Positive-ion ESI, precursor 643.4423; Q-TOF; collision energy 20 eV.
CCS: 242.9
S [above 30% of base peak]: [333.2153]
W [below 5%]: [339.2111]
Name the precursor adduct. [2M+Na]+. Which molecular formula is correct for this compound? C17H30N2O3. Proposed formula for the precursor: C34H60N4NaO6+. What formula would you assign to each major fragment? 333.2153 C17H30N2NaO3+.
